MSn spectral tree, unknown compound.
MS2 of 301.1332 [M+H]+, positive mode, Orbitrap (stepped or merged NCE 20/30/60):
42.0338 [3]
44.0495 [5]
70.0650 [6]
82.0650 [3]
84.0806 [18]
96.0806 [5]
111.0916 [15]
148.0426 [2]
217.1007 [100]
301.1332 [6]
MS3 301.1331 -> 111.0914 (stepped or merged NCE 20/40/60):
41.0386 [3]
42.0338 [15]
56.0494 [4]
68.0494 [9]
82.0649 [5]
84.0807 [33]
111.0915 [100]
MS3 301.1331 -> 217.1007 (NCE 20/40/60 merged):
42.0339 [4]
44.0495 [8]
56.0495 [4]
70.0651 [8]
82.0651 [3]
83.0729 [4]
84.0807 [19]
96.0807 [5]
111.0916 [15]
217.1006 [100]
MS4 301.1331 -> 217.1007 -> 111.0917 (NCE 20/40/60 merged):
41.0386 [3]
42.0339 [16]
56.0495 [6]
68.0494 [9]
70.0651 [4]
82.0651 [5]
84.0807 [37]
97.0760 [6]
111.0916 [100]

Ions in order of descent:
C12H21N4O3S+ -(C6H10N2O3S)-> C6H11N2+
C12H21N4O3S+ -(C3H4N2O)-> C9H17N2O2S+ -(C3H6O2S)-> C6H11N2+
FORMULA	C12H20N4O3S
SMILES	Cc1nnc(CN2CCCC(NS(=O)(=O)C3CC3)C2)o1
